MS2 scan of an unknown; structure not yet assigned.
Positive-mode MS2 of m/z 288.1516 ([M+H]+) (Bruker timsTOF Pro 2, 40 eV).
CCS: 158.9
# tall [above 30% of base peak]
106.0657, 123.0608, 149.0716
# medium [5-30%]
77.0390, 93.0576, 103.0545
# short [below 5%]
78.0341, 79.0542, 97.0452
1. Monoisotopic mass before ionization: 287.1434
2. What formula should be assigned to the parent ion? C16H19FN3O+
3. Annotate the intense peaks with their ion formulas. 149.0716 C8H9N2O+; 123.0608 C8H8F+; 106.0657 C7H8N+; 103.0545 C8H7+; 93.0576 C6H7N+; 78.0341 C5H4N+; 77.0390 C6H5+
4. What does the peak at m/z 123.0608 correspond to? C8H8F+
5. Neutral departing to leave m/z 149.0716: C8H10FN
6. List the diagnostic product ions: 77.0390 = phenyl
7. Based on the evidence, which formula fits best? C16H18FN3O
8. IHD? 9
9. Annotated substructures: urea; benzene ring; pyridine; aryl fluoride
10. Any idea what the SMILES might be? Cc1ccc(CNC(=O)NCCc2cccnc2)cc1F
